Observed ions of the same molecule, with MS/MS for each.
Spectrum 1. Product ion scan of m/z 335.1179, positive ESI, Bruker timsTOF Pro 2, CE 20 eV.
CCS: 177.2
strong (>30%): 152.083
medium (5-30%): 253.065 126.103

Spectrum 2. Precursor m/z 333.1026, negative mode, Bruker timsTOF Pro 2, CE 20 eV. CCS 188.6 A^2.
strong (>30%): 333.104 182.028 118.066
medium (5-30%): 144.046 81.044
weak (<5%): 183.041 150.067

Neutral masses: 334.1106 from 335.1179 as [M+H]+, 334.1099 from 333.1026 as [M-H]-.
Suggest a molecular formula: C15H18N4O3S
Formula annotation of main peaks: from the [M-H]- precursor, 182.028 C8H8NO2S-, 150.067 C7H8N3O-, 144.046 C9H6NO-, 118.066 C8H8N-, 81.044 C4H5N2-
Give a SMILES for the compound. Cc1cnn(CCNC(=O)NC2CS(=O)(=O)c3ccccc32)c1
